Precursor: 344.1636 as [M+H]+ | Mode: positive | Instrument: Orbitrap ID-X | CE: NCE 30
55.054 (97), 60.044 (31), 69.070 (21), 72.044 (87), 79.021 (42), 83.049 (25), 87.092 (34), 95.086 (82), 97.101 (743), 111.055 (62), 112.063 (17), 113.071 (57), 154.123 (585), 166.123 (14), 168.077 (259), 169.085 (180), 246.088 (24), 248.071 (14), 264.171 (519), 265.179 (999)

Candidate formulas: C15H25N3O4S (-0.7 ppm), C13H19F2N7O2 (-1.5 ppm), C15H31ClFNS2 (-2.1 ppm), C17H26ClNO4 (+3.8 ppm), C10H20F3N7O3 (-4.8 ppm); 25 CHNOPSFCl formulas within 5 ppm
Which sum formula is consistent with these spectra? C15H25N3O4S
Degrees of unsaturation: 5
Proposed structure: CN(CC1CCCCC1)C(=O)c1nnc(C(C)(C)S(C)(=O)=O)o1
Chemical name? N-(cyclohexylmethyl)-5-(2-methanesulfonylpropan-2-yl)-N-methyl-1,3,4-oxadiazole-2-carboxamide
